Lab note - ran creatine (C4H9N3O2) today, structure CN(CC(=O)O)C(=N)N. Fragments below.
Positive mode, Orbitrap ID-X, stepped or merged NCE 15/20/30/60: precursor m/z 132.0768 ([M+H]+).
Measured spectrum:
```
• 132.0765 — 100;
• 90.0546 — 84;
• 44.0493 — 66;
• 43.0289 — 22;
• 87.0550 — 3
```
